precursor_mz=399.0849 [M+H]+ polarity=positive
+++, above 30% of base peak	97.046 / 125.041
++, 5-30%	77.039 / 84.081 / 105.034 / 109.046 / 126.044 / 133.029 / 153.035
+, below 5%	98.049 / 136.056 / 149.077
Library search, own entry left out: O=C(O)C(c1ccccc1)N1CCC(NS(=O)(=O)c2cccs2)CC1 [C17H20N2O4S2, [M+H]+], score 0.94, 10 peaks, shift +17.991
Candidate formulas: C11H16ClF5N4O4 (-1.0 ppm), C17H19FN2O4S2 (+1.5 ppm), C12H24ClFO9S (-9.4 ppm); 229 CHNOPSFCl formulas within 10 ppm
Write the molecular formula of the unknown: C17H19FN2O4S2
Product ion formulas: 153.035 C8H6FO2+; 109.046 C7H6F+; 97.046 C6H6F+; 84.081 C5H10N+; 77.039 C6H5+
rdbe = 9
Predicted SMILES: O=C(O)C(c1ccccc1F)N1CCC(NS(=O)(=O)c2cccs2)CC1
Instrument: Bruker timsTOF Pro 2
CE: 60 eV
CCS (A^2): 186.2
